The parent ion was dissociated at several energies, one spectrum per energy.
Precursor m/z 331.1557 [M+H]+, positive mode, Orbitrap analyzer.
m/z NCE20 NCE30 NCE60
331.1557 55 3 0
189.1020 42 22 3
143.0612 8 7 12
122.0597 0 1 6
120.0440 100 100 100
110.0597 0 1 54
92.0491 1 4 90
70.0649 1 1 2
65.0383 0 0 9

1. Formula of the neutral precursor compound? C17H19FN4O2
2. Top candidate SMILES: c1(F)c(CC)ncnc1OC1CCN(C(=O)c2cccnc2C)C1
